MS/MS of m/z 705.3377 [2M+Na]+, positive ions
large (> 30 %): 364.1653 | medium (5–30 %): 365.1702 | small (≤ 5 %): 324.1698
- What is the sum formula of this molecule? C19H23N3O3
- Unsaturation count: 10
- Structure, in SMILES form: O=C(NC1CN(Cc2ccccc2)CCC1CO)c1cccc(=O)[nH]1
- Which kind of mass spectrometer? Bruker timsTOF Pro 2
- Which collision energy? 60 eV
- Collision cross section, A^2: 270.8
